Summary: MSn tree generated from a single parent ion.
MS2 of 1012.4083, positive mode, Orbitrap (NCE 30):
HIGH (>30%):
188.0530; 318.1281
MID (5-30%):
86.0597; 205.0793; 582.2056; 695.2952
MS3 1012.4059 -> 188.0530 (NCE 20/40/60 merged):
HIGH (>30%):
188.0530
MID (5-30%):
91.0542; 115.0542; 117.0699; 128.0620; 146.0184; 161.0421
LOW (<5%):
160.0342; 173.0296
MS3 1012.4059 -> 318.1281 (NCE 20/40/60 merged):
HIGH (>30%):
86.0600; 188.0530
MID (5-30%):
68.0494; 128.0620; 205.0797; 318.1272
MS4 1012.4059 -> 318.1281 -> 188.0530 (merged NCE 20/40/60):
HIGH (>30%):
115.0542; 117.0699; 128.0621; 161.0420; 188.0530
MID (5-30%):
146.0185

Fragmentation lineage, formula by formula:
C50H63ClN11O6S2+ -(C39H53ClN10O6S)-> C11H10NS+
Adduct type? [M+H]+. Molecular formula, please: C50H62ClN11O6S2. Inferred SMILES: Cc1nc(Nc2ncc(C(=O)Nc3c(C)cccc3Cl)s2)cc(N2CCN(C(=O)CCCCCCC(=O)NC(C(=O)N3CC(O)CC3C(=O)NCc3ccc(-c4scnc4C)cc3)C(C)(C)C)CC2)n1.
